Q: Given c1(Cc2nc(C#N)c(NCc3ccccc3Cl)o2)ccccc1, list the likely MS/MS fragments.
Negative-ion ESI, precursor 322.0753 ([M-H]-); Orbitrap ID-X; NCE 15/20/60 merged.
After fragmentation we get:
{106.004  48, 197.059  100, 295.065  5, 322.077  4}
